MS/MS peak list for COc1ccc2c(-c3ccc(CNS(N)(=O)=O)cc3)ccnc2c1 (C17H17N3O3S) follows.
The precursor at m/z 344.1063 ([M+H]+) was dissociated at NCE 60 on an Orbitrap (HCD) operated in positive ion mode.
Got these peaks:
strong (>30%): 220.100 235.099 249.115 263.118 265.134
medium (5-30%): 222.116 236.107 248.095
weak (<5%): 206.097 234.092 250.111 261.103 267.089
